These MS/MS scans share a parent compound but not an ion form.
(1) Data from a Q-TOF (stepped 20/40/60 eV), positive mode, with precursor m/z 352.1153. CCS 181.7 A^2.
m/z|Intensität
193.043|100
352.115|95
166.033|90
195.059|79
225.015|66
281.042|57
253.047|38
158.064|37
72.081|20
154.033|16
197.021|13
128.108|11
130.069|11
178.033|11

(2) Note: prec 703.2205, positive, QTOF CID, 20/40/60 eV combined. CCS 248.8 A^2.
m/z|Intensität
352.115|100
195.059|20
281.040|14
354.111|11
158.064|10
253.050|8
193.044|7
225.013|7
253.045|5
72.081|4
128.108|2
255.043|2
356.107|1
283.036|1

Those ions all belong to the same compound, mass 351.1080 from 352.1153 as [M+H]+; 351.1066 from 703.2205 as [2M+H]+.
1. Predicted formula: C16H21N3O2S2
2. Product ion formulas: from the [M+H]+ precursor, 281.042 C12H13N2O2S2+; 253.047 C11H13N2OS2+; 225.015 C9H9N2OS2+; 195.059 C9H11N2OS+; 193.043 C9H9N2OS+
3. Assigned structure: Cc1sc2nc(CSC(C)C(=O)N3CCCC3)[nH]c(=O)c2c1C
